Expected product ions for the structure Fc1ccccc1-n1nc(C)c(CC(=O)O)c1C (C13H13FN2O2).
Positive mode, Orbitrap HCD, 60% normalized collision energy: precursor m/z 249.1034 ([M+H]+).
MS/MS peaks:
> 30 %:
115.0544	136.0560	148.0560	162.0717	203.0985 [C12H12FN2+]
5–30 %:
116.0497	122.0403	142.0655	146.0404	161.0640	183.0922 [C12H11N2+]	189.0827 [C11H10FN2+]
